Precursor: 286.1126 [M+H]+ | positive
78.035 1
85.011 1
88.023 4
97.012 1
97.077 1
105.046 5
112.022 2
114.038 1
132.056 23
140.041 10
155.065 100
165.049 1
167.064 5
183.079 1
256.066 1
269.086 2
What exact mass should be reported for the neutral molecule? 285.1048. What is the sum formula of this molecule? C14H15N5S. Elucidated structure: c1(C#N)cccnc1N1CCc2nc(N(C)C)sc2C1. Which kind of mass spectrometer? Bruker timsTOF Pro 2. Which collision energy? 40 eV. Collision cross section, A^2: 167.8.
